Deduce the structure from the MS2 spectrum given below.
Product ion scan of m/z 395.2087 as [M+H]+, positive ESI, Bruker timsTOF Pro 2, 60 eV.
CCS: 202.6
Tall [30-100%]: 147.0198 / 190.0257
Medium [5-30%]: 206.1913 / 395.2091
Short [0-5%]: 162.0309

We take [M+H]+, so the intact neutral weighs 395.2087 - 1.0073 = 394.2014 Da.
Entry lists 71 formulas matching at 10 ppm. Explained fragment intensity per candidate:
C16H32Cl2N6O -0.1 ppm, 100%
C19H27FN4O4 -0.5 ppm, 100%
C15H26N10OS +0.6 ppm, 100%
C22H26N4O3 +2.4 ppm, 100%
Equal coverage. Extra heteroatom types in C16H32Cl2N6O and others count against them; C22H26N4O3 stands (+2.4 ppm, RDBE 12).
Top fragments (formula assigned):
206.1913 C14H24N+, loss of C8H3N3O3
190.0257 C8H4N3O3+, loss of C14H23N
147.0198 C7H3N2O2+, loss of C15H24N2O
Fragmentation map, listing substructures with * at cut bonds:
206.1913 *N1CCC2(CC1)C1CC3CC(C1)CC2C3
190.0257 *C(=O)c1cnc2[nH]c(=O)[nH]c(=O)c2c1
Identified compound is 6-({spiro[adamantane-2,4'-piperidin]-1'-yl}carbonyl)-1H,2H,3H,4H-pyrido[2,3-d]pyrimidine-2,4-dione; C22H26N4O3; C1CN(C(=O)c2cnc3[nH]c(=O)[nH]c(=O)c3c2)CCC12C1CC3CC(C1)CC2C3
